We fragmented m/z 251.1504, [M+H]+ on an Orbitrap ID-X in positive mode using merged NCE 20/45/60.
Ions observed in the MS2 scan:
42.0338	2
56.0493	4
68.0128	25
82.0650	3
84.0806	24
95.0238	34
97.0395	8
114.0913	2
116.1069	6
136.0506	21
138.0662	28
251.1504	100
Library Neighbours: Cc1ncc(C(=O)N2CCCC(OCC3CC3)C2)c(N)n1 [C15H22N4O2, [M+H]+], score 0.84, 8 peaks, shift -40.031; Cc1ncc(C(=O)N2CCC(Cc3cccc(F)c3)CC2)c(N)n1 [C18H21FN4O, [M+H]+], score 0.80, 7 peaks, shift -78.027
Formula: C12H18N4O2
Precursor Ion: C12H19N4O2+
Fragments: 138.0662 C6H8N3O+; 136.0506 C6H6N3O+; 116.1069 C6H14NO+; 84.0806 C5H10N+; 68.0128 C3H2NO+
Diagnostic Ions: 84.0806 = tetrahydropyridinium (piperidine type)
Smiles: C1CC(OC)CN(C(=O)c2cnc(C)nc2N)C1
